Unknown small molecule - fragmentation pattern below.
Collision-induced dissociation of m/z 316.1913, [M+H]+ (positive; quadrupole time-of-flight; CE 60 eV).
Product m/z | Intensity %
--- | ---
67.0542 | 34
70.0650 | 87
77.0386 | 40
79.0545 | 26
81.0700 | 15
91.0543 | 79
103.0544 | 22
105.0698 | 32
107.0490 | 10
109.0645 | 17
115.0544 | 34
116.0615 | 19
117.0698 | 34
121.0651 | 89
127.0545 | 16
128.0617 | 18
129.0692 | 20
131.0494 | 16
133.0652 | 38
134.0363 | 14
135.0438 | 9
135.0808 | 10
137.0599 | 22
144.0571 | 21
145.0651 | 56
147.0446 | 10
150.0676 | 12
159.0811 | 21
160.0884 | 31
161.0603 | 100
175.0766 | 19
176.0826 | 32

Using [M+H]+, the arithmetic 316.1913 - 1.0073 gives 315.1840 Da for M.
Neutral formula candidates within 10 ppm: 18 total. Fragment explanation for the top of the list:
C12H25N7OS -0.3 ppm, 76%
C19H25NO3 +1.8 ppm, 100%
C14H26ClN5O +4.6 ppm, 67%
Fragment-based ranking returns C19H25NO3; error = +1.8 ppm, RDBE = 8.
So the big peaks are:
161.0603 C10H9O2+, loss of C9H17NO
145.0651 C10H9O+, loss of C9H17NO2
133.0652 C9H9O+, loss of C10H17NO2
121.0651 C8H9O+, loss of C11H17NO2
91.0543 C7H7+, loss of C12H19NO3; benzyl/tropylium
77.0386 C6H5+, loss of C13H21NO3; phenyl
70.0650 C4H8N+, loss of C15H18O3; pyrrolinium (proline/pyrrolidine immonium)
This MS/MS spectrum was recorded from COc1ccc(OC)c(C2CCCN2C(=O)CC2C=CCC2)c1, which has the formula C19H25NO3.
